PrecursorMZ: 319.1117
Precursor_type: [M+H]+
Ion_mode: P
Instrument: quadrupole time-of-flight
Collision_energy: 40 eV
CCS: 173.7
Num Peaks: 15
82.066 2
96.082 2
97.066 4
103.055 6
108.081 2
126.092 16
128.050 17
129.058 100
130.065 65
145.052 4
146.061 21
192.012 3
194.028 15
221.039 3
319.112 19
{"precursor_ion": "C16H19N2O3S+", "formula": "C16H18N2O3S", "rdbe": "9", "smiles": "O=S(=O)(c1cccc2ccncc12)N1CCC2(CCOC2)C1"}
